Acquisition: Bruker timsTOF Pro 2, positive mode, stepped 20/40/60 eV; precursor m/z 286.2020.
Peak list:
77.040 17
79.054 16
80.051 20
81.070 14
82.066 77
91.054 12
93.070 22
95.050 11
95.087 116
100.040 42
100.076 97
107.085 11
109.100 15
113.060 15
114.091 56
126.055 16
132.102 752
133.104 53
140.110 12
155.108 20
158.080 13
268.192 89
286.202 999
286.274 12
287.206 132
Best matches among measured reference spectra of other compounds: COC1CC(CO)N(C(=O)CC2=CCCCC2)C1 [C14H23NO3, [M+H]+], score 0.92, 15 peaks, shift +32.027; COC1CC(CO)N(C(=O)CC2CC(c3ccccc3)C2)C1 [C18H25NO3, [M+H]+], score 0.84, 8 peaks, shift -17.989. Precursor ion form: [M+H]+. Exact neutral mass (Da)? 285.1940. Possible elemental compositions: C16H23N5 (-2.2 ppm), C15H27NO4 (+2.5 ppm), C16H28FNS (+7.3 ppm), C15H28ClN3 (-8.6 ppm); 6 CHNOPSFCl formulas within 10 ppm. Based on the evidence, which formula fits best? C15H27NO4. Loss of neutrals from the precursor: H2O (water) to 268.192. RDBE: 3. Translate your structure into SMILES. CCC1CC(CC(=O)N2CC(OC)CC2CO)CCO1.
